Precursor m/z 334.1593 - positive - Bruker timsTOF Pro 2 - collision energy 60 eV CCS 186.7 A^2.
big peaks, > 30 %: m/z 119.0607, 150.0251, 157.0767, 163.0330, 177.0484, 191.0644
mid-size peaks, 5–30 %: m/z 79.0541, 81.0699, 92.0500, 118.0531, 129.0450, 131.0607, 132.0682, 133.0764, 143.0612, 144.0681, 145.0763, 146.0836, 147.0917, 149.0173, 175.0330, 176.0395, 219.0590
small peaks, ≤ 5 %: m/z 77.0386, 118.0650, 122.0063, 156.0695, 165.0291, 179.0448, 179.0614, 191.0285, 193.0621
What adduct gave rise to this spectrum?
[M+H]+
What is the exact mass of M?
333.1511
What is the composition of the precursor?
C17H24N3O2S+
Give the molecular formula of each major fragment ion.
191.0644 C10H11N2S+, 177.0484 C9H9N2S+, 163.0330 C8H7N2S+, 150.0251 C7H6N2S+, 132.0682 C8H8N2+, 119.0607 C7H7N2+, 81.0699 C6H9+, 79.0541 C6H7+
Annotation, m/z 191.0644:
C10H11N2S+
Which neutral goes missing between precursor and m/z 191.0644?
C7H13NO2
Best-fit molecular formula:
C17H23N3O2S
Sum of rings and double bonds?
8
Structural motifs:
amide, alcohol, thioether, benzene ring, imidazole
Translate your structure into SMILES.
CCn1c(SCC(=O)NC2CCC(O)CC2)nc2ccccc21
